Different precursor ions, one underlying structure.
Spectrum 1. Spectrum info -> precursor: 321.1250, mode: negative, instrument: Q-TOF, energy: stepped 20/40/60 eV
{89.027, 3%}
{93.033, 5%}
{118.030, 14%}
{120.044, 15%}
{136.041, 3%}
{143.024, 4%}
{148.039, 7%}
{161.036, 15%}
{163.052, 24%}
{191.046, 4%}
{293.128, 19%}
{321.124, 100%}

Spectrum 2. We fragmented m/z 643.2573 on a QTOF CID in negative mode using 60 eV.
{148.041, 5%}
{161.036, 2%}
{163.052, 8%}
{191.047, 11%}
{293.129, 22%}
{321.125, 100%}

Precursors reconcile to 322.1323 from 321.1250 as [M-H]-, 322.1323 from 643.2573 as [2M-H]-.
Best-fit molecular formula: C19H18N2O3
Key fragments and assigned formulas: from the [M-H]- precursor, 293.128 C18H17N2O2-, 163.052 C8H7N2O2-, 161.036 C8H5N2O2-, 120.044 C7H6NO-, 118.030 C7H4NO-
What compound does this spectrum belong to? N-(2-methyl-2,3-dihydro-1H-inden-2-yl)-3-oxo-3,4-dihydro-2H-1,4-benzoxazine-6-carboxamide
2D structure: CC1(NC(=O)c2ccc3c(c2)NC(=O)CO3)Cc2ccccc2C1
